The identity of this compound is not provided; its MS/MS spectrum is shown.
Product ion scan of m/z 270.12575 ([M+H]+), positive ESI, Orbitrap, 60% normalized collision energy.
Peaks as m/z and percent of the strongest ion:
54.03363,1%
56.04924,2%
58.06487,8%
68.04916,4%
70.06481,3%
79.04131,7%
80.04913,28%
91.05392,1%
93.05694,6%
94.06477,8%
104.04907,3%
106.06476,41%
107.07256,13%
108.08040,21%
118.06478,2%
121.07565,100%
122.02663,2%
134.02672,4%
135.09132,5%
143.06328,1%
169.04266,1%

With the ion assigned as [M+H]+, the free molecule has mass 270.12575 - 1.0073 = 269.1185.
10 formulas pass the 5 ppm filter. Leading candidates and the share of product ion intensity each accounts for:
C14H20ClNO2 +0.8 ppm, 57%
C12H16FN3O3 +3.4 ppm, 98%
C12H19N3O2S -4.9 ppm, 100%
Fragment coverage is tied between C12H19N3O2S and C12H16FN3O3; the assignment is C12H19N3O2S (-4.9 ppm, RDBE 5).
Peak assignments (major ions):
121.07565 C7H9N2+, loss of C5H11NO2S
108.08040 C7H10N+, loss of C5H10N2O2S
107.07256 C7H9N+, loss of C5H11N2O2S
106.06476 C7H8N+, loss of C5H12N2O2S
80.04913 C5H6N+, loss of C7H14N2O2S
Annotation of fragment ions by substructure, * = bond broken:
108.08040 *C(C)c1cccnc1
107.07256 *C(C)c1cccnc1
106.06476 *C(C)c1cccnc1
80.04913 *c1cccnc1
The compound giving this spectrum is N-methyl-N-[1-(pyridin-3-yl)ethyl]pyrrolidine-1-sulfonamide, C12H19N3O2S, SMILES CC(c1cccnc1)N(C)S(=O)(=O)N1CCCC1.
